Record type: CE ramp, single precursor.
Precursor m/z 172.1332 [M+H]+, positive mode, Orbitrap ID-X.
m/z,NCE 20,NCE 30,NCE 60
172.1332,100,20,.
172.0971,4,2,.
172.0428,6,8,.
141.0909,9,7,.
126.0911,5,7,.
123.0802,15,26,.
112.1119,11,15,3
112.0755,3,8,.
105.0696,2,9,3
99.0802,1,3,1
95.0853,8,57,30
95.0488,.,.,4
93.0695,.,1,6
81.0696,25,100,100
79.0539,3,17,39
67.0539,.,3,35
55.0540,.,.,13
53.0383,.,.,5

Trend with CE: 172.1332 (C9H18NO2+) dominant early, 81.0696 (C6H9+) dominant late.
Anyone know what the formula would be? C9H17NO2
Elucidated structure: C1CCCCC1(CC(=O)O)NC
